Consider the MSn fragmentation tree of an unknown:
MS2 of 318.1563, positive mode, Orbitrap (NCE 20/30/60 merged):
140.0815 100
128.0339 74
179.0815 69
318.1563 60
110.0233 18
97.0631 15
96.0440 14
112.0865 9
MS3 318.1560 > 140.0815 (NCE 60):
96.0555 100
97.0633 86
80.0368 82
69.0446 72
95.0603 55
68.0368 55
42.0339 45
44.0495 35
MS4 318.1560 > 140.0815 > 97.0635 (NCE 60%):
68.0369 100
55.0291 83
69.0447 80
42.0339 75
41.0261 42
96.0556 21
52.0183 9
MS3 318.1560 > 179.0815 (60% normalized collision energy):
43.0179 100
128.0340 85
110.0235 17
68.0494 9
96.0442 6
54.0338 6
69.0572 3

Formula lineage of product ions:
C15H20N5O3+ -(C9H10N2O2)-> C6H10N3O+ -(C2H3O)-> C4H7N3+
C15H20N5O3+ -(C6H9N3O)-> C9H11N2O2+
Adduct: [M+H]+
Formula: C15H19N5O3
Smiles: c1c(C(=O)N2CCC(Oc3cncc(N(C)C)n3)C2)noc1C
